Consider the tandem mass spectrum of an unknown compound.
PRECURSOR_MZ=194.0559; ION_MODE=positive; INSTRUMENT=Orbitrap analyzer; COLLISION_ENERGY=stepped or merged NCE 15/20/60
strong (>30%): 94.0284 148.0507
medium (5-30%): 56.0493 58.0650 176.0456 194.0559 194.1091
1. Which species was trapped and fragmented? [M+H]+
2. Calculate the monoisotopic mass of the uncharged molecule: 193.0487
3. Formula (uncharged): C8H7N3O3
4. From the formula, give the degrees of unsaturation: 7
5. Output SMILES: OC(=O)Cn1ncn2cccc2c1=O
